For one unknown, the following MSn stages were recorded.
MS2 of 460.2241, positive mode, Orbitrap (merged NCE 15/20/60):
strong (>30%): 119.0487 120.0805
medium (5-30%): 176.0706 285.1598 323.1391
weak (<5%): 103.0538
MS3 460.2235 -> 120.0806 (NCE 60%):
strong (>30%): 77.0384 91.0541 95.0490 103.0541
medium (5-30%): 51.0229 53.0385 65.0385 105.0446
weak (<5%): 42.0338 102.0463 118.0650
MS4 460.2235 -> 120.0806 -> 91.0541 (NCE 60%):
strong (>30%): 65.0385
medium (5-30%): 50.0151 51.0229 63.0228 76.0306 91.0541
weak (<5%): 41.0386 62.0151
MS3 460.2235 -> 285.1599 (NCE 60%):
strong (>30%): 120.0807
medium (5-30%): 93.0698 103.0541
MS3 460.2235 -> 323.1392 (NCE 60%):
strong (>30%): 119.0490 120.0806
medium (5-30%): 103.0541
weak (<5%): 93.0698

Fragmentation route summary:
C27H30N3O4+ -(C19H20N2O4)-> C8H10N+ -(CH3N)-> C7H7+
C27H30N3O4+ -(C10H9NO2)-> C17H21N2O2+
C27H30N3O4+ -(C8H11NO)-> C19H19N2O3+
adduct	[M+H]+
formula	C27H29N3O4
smiles	CCOc1ccc(NC(=O)C(Cc2ccccc2)NC(=O)CNC(=O)c2ccc(C)cc2)cc1
